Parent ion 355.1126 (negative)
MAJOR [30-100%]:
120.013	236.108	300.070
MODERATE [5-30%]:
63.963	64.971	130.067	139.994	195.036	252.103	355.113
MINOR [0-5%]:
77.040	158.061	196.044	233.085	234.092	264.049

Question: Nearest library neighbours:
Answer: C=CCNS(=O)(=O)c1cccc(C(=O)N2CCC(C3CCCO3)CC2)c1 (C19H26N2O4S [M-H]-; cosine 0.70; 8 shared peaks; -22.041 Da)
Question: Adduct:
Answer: [M-H]-
Question: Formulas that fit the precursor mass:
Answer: C19H20N2O3S (+1.2 ppm), C19H18ClFN4 (-1.5 ppm), C16H27ClF2S2 (-3.4 ppm), C17H17FN6S (-5.8 ppm), C11H16F4N6O3 (-6.0 ppm); 99 CHNOPSFCl formulas within 10 ppm
Question: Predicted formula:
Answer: C19H20N2O3S
Question: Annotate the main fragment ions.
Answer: 300.070 C16H14NO3S-; 236.108 C16H14NO-; 139.994 C6H4O2S-; 130.067 C9H8N-; 120.013 C3H6NO2S-
Question: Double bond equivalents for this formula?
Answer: 11
Question: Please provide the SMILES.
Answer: O=C(c1cccc(S(=O)(=O)NC2CC2)c1)N1CCc2ccccc2C1
Question: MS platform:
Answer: Bruker timsTOF Pro 2
Question: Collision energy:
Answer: 40 eV
Question: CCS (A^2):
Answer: 187.1
